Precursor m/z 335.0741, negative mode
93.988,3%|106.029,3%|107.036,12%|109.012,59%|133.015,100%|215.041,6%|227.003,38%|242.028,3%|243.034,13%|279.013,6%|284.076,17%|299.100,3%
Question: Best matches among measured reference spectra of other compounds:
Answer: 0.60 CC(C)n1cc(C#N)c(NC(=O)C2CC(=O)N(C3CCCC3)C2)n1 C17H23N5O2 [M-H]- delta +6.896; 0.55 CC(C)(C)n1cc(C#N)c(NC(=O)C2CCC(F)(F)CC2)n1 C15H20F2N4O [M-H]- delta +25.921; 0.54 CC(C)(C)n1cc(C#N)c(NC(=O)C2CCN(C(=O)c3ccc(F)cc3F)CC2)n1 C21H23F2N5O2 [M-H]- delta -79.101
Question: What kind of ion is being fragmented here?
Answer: [M-H]-
Question: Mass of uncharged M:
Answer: 336.0812
Question: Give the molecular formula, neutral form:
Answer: C15H17ClN4OS
Question: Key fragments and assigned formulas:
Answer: 284.076 C14H12N4OS-; 279.013 C11H8ClN4OS-; 227.003 C10H3N4OS-; 133.015 C5HN4O-; 109.012 C6H5S-; 107.036 C4H3N4-; 93.988 C5H2S-
Question: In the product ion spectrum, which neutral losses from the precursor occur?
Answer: C4H8 (butene) to 279.013
Question: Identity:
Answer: N-(1-tert-butyl-4-cyano-1H-pyrazol-3-yl)-2-(5-chlorothiophen-2-yl)propanamide
Question: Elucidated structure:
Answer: CC(C(=O)Nc1nn(C(C)(C)C)cc1C#N)c1ccc(Cl)s1
Question: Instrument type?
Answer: Bruker timsTOF Pro 2
Question: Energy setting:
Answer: 40 eV
Question: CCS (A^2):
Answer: 186.9
